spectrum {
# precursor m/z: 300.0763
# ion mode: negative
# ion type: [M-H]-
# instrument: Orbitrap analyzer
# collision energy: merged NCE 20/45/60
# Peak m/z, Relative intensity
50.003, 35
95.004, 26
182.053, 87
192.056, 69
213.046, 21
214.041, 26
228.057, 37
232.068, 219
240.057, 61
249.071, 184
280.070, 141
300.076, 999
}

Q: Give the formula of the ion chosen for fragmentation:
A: C13H10F4N3O-
Q: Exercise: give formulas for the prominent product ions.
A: 280.070 C13H9F3N3O-, 249.071 C12H9F2N3O-, 240.057 C13H7FN3O-, 232.068 C12H8F2N3-, 192.056 C12H6N3-
Q: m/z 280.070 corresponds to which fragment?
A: C13H9F3N3O-
Q: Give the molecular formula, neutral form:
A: C13H11F4N3O
Q: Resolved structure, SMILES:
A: FC(F)c1cc(Nc2ccc(OC(F)F)cc2)nc(C)n1
